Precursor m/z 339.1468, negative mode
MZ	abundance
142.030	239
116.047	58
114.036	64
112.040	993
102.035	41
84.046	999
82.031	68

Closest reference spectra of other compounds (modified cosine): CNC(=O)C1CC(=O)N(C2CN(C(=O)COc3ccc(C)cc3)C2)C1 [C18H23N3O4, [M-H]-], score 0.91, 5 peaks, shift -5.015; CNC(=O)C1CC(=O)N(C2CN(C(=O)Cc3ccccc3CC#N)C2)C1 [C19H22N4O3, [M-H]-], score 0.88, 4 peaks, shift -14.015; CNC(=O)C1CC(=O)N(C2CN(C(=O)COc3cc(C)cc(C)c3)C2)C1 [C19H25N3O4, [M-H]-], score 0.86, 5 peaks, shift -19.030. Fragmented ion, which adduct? [M-H]-. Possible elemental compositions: C18H20N4O3 (+1.6 ppm), C18H28O2S2 (+3.0 ppm), C13H21ClN8O (+4.1 ppm), C17H24O7 (+5.5 ppm); 50 CHNOPSFCl formulas within 10 ppm. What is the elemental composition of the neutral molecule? C18H20N4O3. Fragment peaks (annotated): 142.030 C9H4NO-; 114.036 C8H4N-; 112.040 C5H6NO2-; 102.035 C7H4N-; 84.046 C4H6NO-; 82.031 C4H4NO-. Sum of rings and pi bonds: 11. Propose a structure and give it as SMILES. CNC(=O)C1CC(=O)N(C2CN(C(=O)Cc3cccc(C#N)c3)C2)C1. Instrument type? Bruker timsTOF Pro 2. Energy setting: 60 eV. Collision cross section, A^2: 180.6.
